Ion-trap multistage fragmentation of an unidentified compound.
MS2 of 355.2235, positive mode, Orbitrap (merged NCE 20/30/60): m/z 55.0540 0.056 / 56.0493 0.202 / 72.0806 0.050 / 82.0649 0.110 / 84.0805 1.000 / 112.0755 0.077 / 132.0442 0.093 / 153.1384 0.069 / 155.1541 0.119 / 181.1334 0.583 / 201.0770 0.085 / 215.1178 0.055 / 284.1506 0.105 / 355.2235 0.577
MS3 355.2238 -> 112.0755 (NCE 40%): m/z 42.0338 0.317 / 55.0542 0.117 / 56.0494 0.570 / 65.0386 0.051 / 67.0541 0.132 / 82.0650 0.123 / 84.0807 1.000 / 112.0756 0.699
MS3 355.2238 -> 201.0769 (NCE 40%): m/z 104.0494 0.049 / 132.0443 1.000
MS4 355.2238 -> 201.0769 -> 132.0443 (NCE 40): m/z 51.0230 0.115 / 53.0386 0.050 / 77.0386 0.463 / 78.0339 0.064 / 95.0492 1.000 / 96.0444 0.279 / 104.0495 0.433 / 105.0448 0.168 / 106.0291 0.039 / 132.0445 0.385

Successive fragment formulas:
C19H27N6O+ -(C13H17N5)-> C6H10NO+
C19H27N6O+ -(C9H18N2)-> C10H9N4O+ -(C2H3N3)-> C8H6NO+
How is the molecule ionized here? [M+H]+
Candidate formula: C19H26N6O
Can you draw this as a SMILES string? O=C(Nc1cccc(Cn2cncn2)c1)N1CCCC(N2CCCC2)C1
